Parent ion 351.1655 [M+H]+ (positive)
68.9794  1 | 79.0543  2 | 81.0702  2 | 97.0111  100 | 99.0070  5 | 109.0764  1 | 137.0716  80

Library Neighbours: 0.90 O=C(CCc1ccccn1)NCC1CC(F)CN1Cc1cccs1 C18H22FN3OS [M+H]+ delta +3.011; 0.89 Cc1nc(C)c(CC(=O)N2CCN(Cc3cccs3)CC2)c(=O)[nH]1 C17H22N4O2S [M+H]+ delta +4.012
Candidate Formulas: C16H30O4S2 (-0.9 ppm), C17H23FN4OS (+1.6 ppm), C17H28F2OS2 (+9.3 ppm); 56 CHNOPSFCl formulas within 10 ppm
Formula: C17H23FN4OS
Precursor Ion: C17H24FN4OS+
Fragments: 137.0716 C7H9N2O+; 97.0111 C5H5S+
Smiles: Cc1nn(C)c(C)c1C(=O)NCC1CC(F)CN1Cc1cccs1
Instrument: Bruker timsTOF Pro 2
Collision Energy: 60 eV
Ccs: 180.7
